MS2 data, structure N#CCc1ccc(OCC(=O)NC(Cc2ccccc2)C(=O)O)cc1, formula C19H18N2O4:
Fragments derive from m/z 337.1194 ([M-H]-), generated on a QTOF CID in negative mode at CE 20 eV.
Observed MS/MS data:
Mz = 113.0121 | y = 9 | assignment = C4H3NO3-
Mz = 132.0455 | y = 96 | assignment = C8H6NO-
Mz = 147.0453 | y = 7 | assignment = C9H7O2-
Mz = 164.0707 | y = 15 | assignment = C9H10NO2-
Mz = 174.0553 | y = 6 | assignment = C10H8NO2-
Mz = 189.0670 | y = 19 | assignment = C10H9N2O2-
Mz = 204.0668 | y = 65 | assignment = C11H10NO3-
Mz = 337.1198 | y = 100 | assignment = C19H17N2O4-
